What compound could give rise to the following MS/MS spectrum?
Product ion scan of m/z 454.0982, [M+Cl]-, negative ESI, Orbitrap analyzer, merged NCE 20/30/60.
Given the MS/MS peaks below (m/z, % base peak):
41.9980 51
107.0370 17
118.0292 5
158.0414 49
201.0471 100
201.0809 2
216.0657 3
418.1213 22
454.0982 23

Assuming [M+Cl]-, subtracting the adduct gives 454.0982 - 34.9694 = 419.1288 Da for the neutral.
Formula: C20H19F2N3O5, -1.1 ppm, RDBE 12 (one of 95 candidates at 5 ppm).
Consistent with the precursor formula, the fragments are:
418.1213 C20H18F2N3O5-, loss of hydrogen chloride (ClH)
216.0657 C12H10NO3-, loss of C8H9ClF2N2O2
118.0292 C7H4NO-, loss of C13H15ClF2N2O4
41.9980 CNO-, loss of C19H19ClF2N2O4; cyanate
Substructure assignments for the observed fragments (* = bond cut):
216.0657 *C1CC(=O)N(c2ccc3c(c2)OCCO3)C1
118.0292 *C(=O)Nc1ccc(*)cc1
The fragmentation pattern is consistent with O=C(Nc1ccc(OC(F)F)cc1)NC1CC(=O)N(c2ccc3c(c2)OCCO3)C1, formula C20H19F2N3O5.
